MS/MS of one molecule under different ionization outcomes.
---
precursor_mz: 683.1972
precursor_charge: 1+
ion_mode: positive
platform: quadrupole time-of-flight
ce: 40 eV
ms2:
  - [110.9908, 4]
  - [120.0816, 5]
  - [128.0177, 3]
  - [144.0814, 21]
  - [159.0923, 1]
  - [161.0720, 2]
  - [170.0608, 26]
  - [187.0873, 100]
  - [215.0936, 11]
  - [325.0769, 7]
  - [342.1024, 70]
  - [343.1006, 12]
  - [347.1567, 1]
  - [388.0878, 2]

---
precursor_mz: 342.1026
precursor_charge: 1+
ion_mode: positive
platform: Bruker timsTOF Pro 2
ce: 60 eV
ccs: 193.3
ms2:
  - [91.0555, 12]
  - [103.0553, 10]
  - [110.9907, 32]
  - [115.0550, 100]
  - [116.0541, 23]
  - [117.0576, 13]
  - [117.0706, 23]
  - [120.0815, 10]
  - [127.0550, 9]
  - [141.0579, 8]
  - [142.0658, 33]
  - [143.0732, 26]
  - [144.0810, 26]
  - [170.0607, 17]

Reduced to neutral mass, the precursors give 341.0950 from 683.1972 as [2M+H]+, 341.0953 from 342.1026 as [M+H]+.
Candidate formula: C16H15N5O2S
Which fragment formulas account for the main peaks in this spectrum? from the [M+H]+ precursor, 120.0815 C8H10N+; 117.0576 C8H7N+; 110.9907 C5H3OS+; 103.0553 C8H7+; 91.0555 C7H7+
In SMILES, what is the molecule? C(C)(NC(=O)c1ccsc1)c1ccc(-n2cc(C(N)=O)nn2)cc1
